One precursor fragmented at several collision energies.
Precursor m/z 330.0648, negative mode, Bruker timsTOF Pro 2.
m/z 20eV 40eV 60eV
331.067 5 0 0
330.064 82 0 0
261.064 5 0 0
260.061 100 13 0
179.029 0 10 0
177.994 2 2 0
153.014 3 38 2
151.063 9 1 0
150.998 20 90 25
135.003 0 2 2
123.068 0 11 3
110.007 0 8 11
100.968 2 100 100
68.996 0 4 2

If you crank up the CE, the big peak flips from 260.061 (C11H10N5OS-) to 100.968 (CF3S-).
State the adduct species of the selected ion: [M-H]-. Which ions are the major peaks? 260.061 C11H10N5OS-, 153.014 C6H5N2OS-, 150.998 C6H3N2OS-, 123.068 C5H7N4-, 110.007 C5H4NS-, 100.968 CF3S-. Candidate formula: C12H12F3N5OS. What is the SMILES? C(=O)(NCCCc1nc[nH]n1)c1cccnc1SC(F)(F)F.
